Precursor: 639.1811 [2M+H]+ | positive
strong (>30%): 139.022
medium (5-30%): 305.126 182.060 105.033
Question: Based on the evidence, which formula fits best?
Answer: C16H17NO4S
Question: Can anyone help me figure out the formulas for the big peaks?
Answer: 139.022 C7H7OS+, 105.033 C7H5O+
Question: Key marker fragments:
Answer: 105.033 = benzoyl
Question: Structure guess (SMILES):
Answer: Cc1cc(C(=O)NCCOc2ccc(C(=O)O)cc2)c(C)s1
Question: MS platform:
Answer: Bruker timsTOF Pro 2
Question: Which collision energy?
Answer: 60 eV
Question: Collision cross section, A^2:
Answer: 274.2
